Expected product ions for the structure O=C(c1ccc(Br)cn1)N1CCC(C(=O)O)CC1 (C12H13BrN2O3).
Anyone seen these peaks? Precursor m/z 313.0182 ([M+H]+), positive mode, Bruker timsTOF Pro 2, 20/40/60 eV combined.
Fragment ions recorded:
High (30-100%) at m/z 155.945 [C5H3BrN+]	313.018 [C12H14BrN2O3+].
Mid (5-30%) at m/z 183.940 [C6H3BrNO+]	212.966 [C7H6BrN2O+]	267.014 [C11H12BrN2O+]	295.008 [C12H12BrN2O2+].
Low (0-5%) at m/z 76.020 [C5H2N+]	128.934	173.956.
